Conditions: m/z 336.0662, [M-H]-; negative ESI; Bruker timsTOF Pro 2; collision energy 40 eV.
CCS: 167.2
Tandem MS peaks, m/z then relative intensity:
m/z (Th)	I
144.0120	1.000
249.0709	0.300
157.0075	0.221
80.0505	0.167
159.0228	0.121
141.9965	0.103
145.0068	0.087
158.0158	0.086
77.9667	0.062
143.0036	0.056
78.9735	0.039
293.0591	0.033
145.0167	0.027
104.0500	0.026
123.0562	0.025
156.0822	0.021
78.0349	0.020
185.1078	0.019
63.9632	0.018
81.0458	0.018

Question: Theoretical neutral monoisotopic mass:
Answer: 337.0732
Question: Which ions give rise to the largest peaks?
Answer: 249.0709 C12H13N2O2S-, 159.0228 C5H7N2O2S-, 158.0158 C5H6N2O2S-, 157.0075 C5H5N2O2S-, 145.0068 C4H5N2O2S-, 144.0120 C5H6NO2S-, 141.9965 C5H4NO2S-, 80.0505 C5H6N-
Question: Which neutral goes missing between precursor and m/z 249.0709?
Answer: C2HNO3
Question: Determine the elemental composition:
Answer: C14H15N3O5S
Question: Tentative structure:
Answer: c1c(S(=O)(=O)NCc2ccc(C(=O)O)cc2)cc(C(N)=O)n1C
Question: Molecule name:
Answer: 4-[(5-carbamoyl-1-methyl-1H-pyrrole-3-sulfonamido)methyl]benzoic acid
